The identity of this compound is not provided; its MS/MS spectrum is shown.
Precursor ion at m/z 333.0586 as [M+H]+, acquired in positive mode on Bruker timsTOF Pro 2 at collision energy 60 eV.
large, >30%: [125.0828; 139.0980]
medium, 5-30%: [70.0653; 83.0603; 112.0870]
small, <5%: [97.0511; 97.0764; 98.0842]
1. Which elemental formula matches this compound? C12H14ClFN4O2S
2. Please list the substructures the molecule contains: aniline nitrogen, sulfonamide, benzene ring, aryl fluoride, aryl chloride
3. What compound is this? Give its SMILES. CC(C)c1nc(NS(=O)(=O)c2cc(F)ccc2Cl)n(C)n1
4. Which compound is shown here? 2-chloro-5-fluoro-N-[1-methyl-3-(propan-2-yl)-1H-1,2,4-triazol-5-yl]benzene-1-sulfonamide
